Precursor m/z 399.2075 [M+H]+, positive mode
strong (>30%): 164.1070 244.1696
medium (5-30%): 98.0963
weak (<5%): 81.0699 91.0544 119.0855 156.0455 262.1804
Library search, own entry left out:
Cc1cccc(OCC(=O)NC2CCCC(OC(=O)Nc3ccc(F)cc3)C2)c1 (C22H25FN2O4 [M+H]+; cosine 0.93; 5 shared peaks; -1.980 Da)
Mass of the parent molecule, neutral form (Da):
398.2006
Formula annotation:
C23H27FN2O3
Precursor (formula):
C23H28FN2O3+
Product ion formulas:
244.1696 C16H22NO+, 164.1070 C10H14NO+, 98.0963 C6H12N+
What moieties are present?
amide; carbamate; benzene ring; aryl fluoride
What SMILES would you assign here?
CCC(C(=O)NC1CCCC(OC(=O)Nc2ccc(F)cc2)C1)c1ccccc1
Instrument:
Orbitrap ID-X
Collision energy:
NCE 20
